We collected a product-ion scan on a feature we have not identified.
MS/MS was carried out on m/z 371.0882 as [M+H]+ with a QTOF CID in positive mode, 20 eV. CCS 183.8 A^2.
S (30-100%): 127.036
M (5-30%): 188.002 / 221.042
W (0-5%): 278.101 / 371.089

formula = C16H16F2N2O4S
smiles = CNS(=O)(=O)c1cc(C(=O)N(Cc2ccc(F)cc2F)C2CC2)co1
